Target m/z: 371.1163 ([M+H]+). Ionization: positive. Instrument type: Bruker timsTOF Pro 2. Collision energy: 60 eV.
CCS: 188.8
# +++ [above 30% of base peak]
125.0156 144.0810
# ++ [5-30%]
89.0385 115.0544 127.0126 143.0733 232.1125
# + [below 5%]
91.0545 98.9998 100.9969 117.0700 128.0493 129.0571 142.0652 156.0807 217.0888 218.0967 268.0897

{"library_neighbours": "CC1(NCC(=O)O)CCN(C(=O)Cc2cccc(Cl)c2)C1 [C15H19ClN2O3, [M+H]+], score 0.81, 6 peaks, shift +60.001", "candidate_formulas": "C20H19ClN2O3 (+1.6 ppm), C18H23FO3S2 (+4.8 ppm), C10H22ClF3N4O3S (+10.0 ppm); 126 CHNOPSFCl formulas within 10 ppm", "formula": "C20H19ClN2O3", "precursor_ion": "C20H20ClN2O3+", "fragments": "144.0810 C10H10N+, 143.0733 C10H9N+, 125.0156 C7H6Cl+, 115.0544 C9H7+, 89.0385 C7H5+", "groups": "carboxylic acid, amide, benzene ring, indole, aryl chloride", "smiles": "Cc1cccc2[nH]cc(CC(=O)N(CC(=O)O)Cc3ccc(Cl)cc3)c12"}
